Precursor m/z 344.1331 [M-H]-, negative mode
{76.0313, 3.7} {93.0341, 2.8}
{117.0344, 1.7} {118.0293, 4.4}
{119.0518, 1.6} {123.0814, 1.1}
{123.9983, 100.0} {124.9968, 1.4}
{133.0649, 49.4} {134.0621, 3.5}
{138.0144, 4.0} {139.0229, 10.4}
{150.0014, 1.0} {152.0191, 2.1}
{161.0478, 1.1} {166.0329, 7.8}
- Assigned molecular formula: C19H23NO3S
- Which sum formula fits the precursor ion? C19H22NO3S-
- Write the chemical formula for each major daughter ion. 166.0329 C8H8NOS-, 139.0229 C7H7OS-, 138.0144 C7H6OS-, 133.0649 C9H9O-, 123.9983 C6H4OS-
- Candidate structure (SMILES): CN(Cc1ccc(S(C)=O)cc1)C(=O)C(C)(C)c1ccc(O)cc1
- Instrument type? Bruker timsTOF Pro 2
- Energy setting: 60 eV
- Collision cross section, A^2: 177.3
